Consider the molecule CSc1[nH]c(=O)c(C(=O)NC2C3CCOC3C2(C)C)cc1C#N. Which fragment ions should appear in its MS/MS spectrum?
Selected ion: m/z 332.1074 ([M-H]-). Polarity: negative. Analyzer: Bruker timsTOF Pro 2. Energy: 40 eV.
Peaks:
intense (30-100%): 119.0260 [C6H3N2O-],214.0633,246.0352 [C11H8N3O2S-],260.0500 [C12H10N3O2S-],286.1192 [C15H16N3O3-]
moderate (5-30%): 103.0304 [C6H3N2-],132.0400,136.0102 [C6H4N2S-],164.0042 [C7H4N2OS-],165.0092,215.0737,216.0777 [C11H10N3O2-],218.0515 [C11H10N2OS-],260.0582,261.0611,262.0662 [C12H12N3O2S-]
